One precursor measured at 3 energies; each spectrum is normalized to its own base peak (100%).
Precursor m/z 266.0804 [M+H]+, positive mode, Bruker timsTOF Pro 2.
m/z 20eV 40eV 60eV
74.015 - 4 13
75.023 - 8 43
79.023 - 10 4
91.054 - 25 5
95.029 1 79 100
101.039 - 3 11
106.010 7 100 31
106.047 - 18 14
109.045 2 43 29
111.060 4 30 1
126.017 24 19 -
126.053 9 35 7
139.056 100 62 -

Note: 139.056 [C8H8FO+] is the top peak at low CE, replaced by 95.029 [C6H4F+] once the energy is high.
{"fragments": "139.056 C8H8FO+, 126.053 C4H7F3N+, 126.017 C3H3F3NO+, 111.060 C7H8F+, 109.045 C7H6F+, 106.047 C4H6F2N+, 106.010 C3H2F2NO+, 101.039 C8H5+", "formula": "C11H11F4NO2", "smiles": "CC(Oc1cccc(F)c1)C(=O)NCC(F)(F)F"}
